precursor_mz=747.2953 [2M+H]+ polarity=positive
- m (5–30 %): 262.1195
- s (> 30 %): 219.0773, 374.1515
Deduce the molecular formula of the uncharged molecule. C19H20FN3O4
Key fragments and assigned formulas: 374.1515 C19H21FN3O4+
Which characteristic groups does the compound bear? amide; benzene ring; aryl fluoride
Give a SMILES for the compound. CC(=O)Nc1cc(NC(C)=O)cc(C(=O)NCCOc2ccccc2F)c1
Instrument: Bruker timsTOF Pro 2
Which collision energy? 40 eV
CCS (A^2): 259.3
